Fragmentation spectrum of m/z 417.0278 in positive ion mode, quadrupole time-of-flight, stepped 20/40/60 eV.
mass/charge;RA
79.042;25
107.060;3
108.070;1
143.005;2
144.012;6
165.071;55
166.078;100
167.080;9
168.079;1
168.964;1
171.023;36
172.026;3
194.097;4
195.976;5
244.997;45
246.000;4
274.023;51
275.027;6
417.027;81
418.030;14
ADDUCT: [M+H]+
PRECURSOR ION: C19H18BrN2O2S+
FORMULA: C19H17BrN2O2S
RDBE: 12
GROUPS: sulfonamide; benzene ring; pyridine; aryl bromide
SMILES: CN(C(c1ccccc1)c1ccccc1Br)S(=O)(=O)c1cccnc1
NAME: N-[(2-bromophenyl)(phenyl)methyl]-N-methylpyridine-3-sulfonamide
